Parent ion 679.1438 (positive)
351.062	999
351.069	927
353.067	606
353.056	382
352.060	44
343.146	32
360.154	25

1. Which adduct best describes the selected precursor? [2M+Na]+
2. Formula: C13H17ClN4O2S
3. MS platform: Bruker timsTOF Pro 2
4. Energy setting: 20 eV
5. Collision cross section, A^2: 257.6
